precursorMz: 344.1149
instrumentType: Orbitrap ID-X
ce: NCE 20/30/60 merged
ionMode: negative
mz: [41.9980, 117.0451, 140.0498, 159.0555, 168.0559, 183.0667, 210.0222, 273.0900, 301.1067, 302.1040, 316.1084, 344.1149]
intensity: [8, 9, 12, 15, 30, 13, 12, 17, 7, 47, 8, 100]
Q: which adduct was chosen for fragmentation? [M-H]-
Give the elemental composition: C19H15N5O2
Structure, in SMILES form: CC(=O)Nc1cccc(-c2nc(-c3cccc(-c4ccn[nH]4)c3)no2)c1
Proper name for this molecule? N-(3-{3-[3-(1H-PYRAZOL-5-YL)PHENYL]-1,2,4-OXADIAZOL-5-YL}PHENYL)ACETAMIDE
